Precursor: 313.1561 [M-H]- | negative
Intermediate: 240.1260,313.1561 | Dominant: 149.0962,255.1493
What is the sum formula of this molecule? C18H22N2O3. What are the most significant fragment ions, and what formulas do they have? 255.1493 C16H19N2O-, 240.1260 C15H16N2O-, 149.0962 C10H13O-. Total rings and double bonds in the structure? 9. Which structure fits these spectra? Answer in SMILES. COc1ccc(NC(=O)COc2ccc(C(C)(C)C)cc2)cn1. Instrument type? Orbitrap ID-X. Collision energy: stepped or merged NCE 20/30/60.
